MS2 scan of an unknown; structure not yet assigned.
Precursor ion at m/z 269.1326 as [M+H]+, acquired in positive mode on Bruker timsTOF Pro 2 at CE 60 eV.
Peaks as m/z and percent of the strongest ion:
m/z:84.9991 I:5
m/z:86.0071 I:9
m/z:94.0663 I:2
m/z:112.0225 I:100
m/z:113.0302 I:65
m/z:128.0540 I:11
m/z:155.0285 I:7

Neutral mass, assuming [M+H]+: 269.1326 - 1.0073 = 268.1253 Da.
The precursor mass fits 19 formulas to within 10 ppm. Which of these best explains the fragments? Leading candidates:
C10H21FN2O3S -1.4 ppm, 45%
C13H20N2O2S +2.9 ppm, 100%
C12H22ClFO3 +4.4 ppm, 4%
C8H21ClN6S +6.1 ppm, 49%
On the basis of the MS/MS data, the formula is C13H20N2O2S (+2.9 ppm; 5 rings and double bonds).
Product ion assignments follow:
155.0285 C6H7N2OS+, loss of C7H14O
128.0540 C6H10NS+, loss of C7H11NO2
113.0302 C5H7NS+, loss of C8H14NO2
112.0225 C5H6NS+, loss of C8H15NO2
86.0071 C3H4NS+, loss of C10H17NO2
84.9991 C3H3NS+, loss of C10H18NO2
Which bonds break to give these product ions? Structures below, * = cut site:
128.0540 *c1cnc(C(C)C)s1
86.0071 *c1cnc(*)s1
84.9991 *c1cnc(*)s1
Taken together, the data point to CC(C)c1ncc(C(=O)NC2CCCOCC2)s1 (C13H20N2O2S).
